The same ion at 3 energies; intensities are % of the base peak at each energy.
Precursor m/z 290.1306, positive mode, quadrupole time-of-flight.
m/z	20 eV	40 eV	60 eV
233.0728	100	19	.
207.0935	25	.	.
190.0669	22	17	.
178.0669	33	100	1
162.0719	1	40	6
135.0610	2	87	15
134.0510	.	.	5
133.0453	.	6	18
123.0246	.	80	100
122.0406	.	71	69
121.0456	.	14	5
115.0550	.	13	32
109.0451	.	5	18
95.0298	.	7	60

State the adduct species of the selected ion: [M+Na]+
Product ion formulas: 233.0728 C10H14N2NaOS+; 207.0935 C9H16N2NaS+
Molecular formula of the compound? C13H21N3OS
Please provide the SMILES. CNc1snc(C)c1C(=O)N1CCCC(C)CC1
